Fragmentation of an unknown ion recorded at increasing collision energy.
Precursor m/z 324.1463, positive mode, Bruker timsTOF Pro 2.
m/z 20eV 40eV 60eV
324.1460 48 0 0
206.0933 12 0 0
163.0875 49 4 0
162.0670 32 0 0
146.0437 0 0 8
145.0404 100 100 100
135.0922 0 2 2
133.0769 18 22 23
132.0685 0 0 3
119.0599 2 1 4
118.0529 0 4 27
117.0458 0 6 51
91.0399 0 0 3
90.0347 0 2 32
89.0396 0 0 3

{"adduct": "[M+H]+", "fragments": "206.0933 C10H12N3O2+; 163.0875 C9H11N2O+; 162.0670 C8H8N3O+; 145.0404 C8H5N2O+; 133.0769 C8H9N2+; 118.0529 C7H6N2+; 117.0458 C7H5N2+; 90.0347 C6H4N+", "formula": "C17H17N5O2", "smiles": "O=C(NC1(c2ncccn2)CCOCC1)c1ccc2cccnn12", "name": "N-[4-(pyrimidin-2-yl)oxan-4-yl]pyrrolo[1,2-b]pyridazine-7-carboxamide"}
